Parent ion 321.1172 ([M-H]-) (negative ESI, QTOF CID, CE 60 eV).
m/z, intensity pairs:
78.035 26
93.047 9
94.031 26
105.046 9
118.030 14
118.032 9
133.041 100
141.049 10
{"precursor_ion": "C15H15F2N4O2-", "formula": "C15H16F2N4O2", "groups": "urea, pyridine", "smiles": "CN(Cc1ccncc1)C(=O)Nc1cccc(OCC(F)F)n1"}
